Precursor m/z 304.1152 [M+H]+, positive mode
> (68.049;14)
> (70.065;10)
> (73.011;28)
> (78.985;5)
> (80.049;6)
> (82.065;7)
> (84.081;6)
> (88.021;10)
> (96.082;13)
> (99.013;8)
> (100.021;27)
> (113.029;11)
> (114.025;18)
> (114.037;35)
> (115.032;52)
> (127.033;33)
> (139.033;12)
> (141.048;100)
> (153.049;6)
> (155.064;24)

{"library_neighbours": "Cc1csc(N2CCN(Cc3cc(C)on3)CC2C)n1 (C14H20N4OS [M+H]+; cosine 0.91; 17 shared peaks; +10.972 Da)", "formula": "C12H21N3O2S2", "precursor_ion": "C12H22N3O2S2+", "fragments": "155.064 C7H11N2S+; 141.048 C6H9N2S+; 127.033 C5H7N2S+; 115.032 C4H7N2S+; 114.037 C5H8NS+; 114.025 C4H6N2S+; 100.021 C4H6NS+; 68.049 C4H6N+", "smiles": "Cc1csc(N2CCN(CCS(C)(=O)=O)CC2C)n1", "instrument": "Bruker timsTOF Pro 2", "collision_energy": "60 eV", "ccs": "159.3"}
